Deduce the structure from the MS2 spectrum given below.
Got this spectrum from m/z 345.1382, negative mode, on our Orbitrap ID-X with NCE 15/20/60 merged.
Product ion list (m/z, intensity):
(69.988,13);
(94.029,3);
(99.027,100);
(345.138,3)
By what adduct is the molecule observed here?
[M-H]-
Q: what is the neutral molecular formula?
C17H22N4O2S
Suggested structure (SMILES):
CCCc1nnsc1C(=O)NC1CCC(Oc2ccccn2)CC1
